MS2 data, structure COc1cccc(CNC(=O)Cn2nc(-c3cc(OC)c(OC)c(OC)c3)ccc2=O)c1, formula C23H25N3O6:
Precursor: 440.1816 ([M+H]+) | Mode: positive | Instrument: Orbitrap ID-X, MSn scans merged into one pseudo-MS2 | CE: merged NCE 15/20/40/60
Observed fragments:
strong (>30%): 243.076 [C13H11N2O3+] 275.103 [C14H15N2O4+] 303.098 [C15H15N2O5+]
medium (5-30%): 121.065 [C8H9O+] 199.050 [C11H7N2O2+] 201.066 [C11H9N2O2+] 229.061 [C12H9N2O3+] 244.084 [C13H12N2O3+]
weak (<5%): 164.071 [C9H10NO2+] 171.055 215.082 [C12H11N2O2+] 245.056 [C12H9N2O4+]
